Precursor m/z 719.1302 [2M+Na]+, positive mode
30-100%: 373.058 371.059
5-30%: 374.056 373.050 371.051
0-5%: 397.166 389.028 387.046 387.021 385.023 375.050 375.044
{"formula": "C17H17ClN2O2S", "instrument": "Bruker timsTOF Pro 2", "collision_energy": "20 eV", "ccs": "260.0"}
